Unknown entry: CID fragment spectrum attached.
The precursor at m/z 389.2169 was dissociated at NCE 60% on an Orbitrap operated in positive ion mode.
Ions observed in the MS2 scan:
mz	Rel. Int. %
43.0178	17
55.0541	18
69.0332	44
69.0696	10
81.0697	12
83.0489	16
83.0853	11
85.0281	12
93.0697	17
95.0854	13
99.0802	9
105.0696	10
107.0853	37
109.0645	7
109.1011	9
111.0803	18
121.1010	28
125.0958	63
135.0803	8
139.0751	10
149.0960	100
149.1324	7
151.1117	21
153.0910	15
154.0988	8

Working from [M+H]+: M = 389.2169 - 1.0073 = 388.2096 Da.
Neutral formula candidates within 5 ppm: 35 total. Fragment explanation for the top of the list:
C19H32O8 -0.2 ppm, 100%
C13H25FN10O3 +0.3 ppm, 100%
C20H36O3S2 -2.5 ppm, 100%
C16H24N10O2 +3.2 ppm, 100%
C20H28N4O4 -3.7 ppm, 100%
Coverage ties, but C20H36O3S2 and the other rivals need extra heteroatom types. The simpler C19H32O8 is right (-0.2 ppm; RDBE 4).
Fragments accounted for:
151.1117 C10H15O+, loss of C9H18O7
149.0960 C10H13O+, loss of C9H20O7
125.0958 C8H13O+, loss of C11H20O7
121.1010 C9H13+, loss of C10H20O8
111.0803 C7H11O+, loss of C12H22O7
107.0853 C8H11+, loss of C11H22O8
69.0332 C4H5O+, loss of C15H28O7
Proposed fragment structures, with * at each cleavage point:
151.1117 *CC1(*)C(C)=CC(=O)CC1(C)C
149.0960 *CC1(*)C(C)=CC(=O)CC1(C)C
125.0958 *C(C)=CC(=O)CC(*)(C)C
69.0332 *C(=O)C=C(*)C
What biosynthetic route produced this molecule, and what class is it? Terpenoids; Apocarotenoids
What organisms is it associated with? Sarcandra glabra, Camellia sinensis
Taken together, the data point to icariside B5 (C19H32O8; CC1=CC(=O)CC(C)(C)C1(O)CCC(C)OC1OC(CO)C(O)C(O)C1O).
